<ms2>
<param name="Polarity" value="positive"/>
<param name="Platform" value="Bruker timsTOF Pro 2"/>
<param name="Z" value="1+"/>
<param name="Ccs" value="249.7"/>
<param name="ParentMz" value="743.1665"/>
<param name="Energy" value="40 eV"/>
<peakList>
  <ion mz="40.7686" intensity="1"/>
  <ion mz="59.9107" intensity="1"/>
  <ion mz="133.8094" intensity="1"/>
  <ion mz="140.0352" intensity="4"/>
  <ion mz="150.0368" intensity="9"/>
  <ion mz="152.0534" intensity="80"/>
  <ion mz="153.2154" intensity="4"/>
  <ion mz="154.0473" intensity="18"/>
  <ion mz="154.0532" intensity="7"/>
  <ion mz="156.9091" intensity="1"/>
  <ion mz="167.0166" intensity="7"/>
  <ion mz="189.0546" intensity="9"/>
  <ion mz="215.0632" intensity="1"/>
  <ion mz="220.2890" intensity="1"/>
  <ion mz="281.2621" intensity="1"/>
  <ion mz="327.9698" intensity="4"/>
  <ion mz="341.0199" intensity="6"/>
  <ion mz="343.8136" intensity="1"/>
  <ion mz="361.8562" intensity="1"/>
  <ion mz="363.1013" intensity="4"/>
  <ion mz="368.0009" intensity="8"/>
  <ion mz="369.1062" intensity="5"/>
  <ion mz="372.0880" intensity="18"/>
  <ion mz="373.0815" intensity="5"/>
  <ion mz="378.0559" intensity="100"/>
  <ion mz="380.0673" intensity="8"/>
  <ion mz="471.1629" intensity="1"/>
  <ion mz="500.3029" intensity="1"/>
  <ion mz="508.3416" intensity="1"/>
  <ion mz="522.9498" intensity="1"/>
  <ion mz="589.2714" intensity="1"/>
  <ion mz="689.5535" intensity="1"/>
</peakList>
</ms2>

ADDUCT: [2M+H]+
FORMULA: C17H16F3NO3S
RDBE: 9
GROUPS: amide, methoxy, benzene ring, thiophene, trifluoromethyl
NAME: N-{[4-methoxy-2-(trifluoromethyl)phenyl]methyl}-4H,6H,7H-thieno[3,2-c]pyran-2-carboxamide
SMILES: c1cc(CNC(=O)c2cc3c(s2)CCOC3)c(C(F)(F)F)cc1OC
